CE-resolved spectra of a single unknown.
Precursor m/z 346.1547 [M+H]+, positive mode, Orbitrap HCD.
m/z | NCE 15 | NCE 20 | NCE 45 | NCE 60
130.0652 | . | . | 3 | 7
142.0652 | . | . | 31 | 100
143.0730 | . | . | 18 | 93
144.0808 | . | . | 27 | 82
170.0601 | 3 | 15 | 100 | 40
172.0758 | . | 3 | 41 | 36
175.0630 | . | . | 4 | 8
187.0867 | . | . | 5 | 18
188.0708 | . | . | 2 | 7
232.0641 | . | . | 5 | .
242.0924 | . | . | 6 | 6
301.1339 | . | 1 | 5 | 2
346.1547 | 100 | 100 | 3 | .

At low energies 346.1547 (C21H20N3O2+) dominates the spectrum; 142.0652 (C10H8N+) does so at high energies.
Formula	C21H19N3O2
Smiles	N1(C(=O)c2ccc3nccc(C)c3c2)Cc2ccccc2CC1C(N)=O
